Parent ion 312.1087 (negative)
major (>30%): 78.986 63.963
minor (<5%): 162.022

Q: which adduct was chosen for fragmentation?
[M-H]-
Candidate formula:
C15H20FNO3S
Precursor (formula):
C15H19FNO3S-
Top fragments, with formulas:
78.986 CH3O2S-, 63.963 O2S-
What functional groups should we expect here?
amide; sulfone; benzene ring; aryl fluoride
Please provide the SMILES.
CS(=O)(=O)CCCNC(=O)C1(c2ccc(F)cc2)CCC1
Instrument:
Bruker timsTOF Pro 2
Which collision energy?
40 eV
Collision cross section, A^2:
169.8
